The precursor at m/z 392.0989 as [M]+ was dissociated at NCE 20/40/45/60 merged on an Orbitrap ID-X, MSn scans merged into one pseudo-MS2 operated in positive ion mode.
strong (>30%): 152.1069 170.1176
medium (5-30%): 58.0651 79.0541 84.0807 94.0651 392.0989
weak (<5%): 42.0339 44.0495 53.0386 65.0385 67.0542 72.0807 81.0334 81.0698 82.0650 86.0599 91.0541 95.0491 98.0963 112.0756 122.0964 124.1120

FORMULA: C19H22NO4S2+
SMILES: C[N+]1(C)C2CC(OC(=O)C(O)(c3cccs3)c3cccs3)CC1C1OC12
NAME: Tiotropium
